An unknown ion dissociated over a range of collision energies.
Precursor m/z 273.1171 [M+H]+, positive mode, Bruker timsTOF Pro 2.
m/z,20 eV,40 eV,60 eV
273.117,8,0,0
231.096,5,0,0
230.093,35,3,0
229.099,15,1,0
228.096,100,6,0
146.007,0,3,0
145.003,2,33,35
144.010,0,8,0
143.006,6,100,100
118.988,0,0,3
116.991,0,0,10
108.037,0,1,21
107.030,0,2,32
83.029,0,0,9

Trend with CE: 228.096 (C12H16ClFN+) dominant early, 143.006 (C7H5ClF+) dominant late.
FORMULA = C13H18ClFN2O
SMILES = CC(C)(C)C(NCc1cc(Cl)ccc1F)C(N)=O
